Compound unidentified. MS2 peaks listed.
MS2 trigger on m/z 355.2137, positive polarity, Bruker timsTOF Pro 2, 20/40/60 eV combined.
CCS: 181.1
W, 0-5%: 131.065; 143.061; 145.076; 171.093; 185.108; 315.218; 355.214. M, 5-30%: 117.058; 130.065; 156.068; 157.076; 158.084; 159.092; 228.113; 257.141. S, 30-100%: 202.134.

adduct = [M+H]+
neutral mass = 354.2056
precursor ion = C20H27N4O2+
formula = C20H26N4O2
groups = aniline nitrogen, urea, benzene ring, indole, piperazine
smiles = C=CC1OCCC1CNC(=O)N1CCN(c2cccc3[nH]ccc23)CC1
